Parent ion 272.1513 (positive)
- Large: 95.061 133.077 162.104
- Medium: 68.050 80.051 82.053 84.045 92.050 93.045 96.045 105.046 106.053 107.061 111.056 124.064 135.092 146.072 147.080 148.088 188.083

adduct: [M+H]+
neutral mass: 271.1433
candidate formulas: C14H17N5O (+2.6 ppm), C13H22ClN3O (-4.1 ppm), C14H25NS2 (+4.4 ppm), C13H21NO5 (+7.6 ppm), C11H21N5OS (-9.8 ppm); 14 CHNOPSFCl formulas within 10 ppm
formula: C14H17N5O
precursor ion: C14H18N5O+
fragments: 162.104 C9H12N3+, 133.077 C8H9N2+, 95.061 C5H7N2+
name: 2-{[(2-cyclopropyl-6-methylpyrimidin-4-yl)amino]methyl}-6-methyl-3,4-dihydropyrimidin-4-one
smiles: Cc1cc(NCc2nc(C)cc(=O)[nH]2)nc(C2CC2)n1
instrument: Bruker timsTOF Pro 2
collision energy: 60 eV
ccs: 169.3
